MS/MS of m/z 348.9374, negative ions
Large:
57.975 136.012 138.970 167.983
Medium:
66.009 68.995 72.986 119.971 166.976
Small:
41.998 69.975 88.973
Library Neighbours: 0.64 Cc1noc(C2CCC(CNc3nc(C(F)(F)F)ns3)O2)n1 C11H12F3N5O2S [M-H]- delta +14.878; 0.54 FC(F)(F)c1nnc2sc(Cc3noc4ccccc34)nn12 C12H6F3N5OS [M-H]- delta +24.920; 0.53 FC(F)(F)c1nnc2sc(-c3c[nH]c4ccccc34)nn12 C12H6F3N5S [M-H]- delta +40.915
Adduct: [M-H]-
Formula: C10H6BrF3N4S
Groups: thioether, benzene ring, trifluoromethyl, aryl bromide
Smiles: FC(F)(F)c1nnc2n1NC(c1ccc(Br)cc1)S2
Instrument: Orbitrap ID-X
Collision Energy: NCE 60
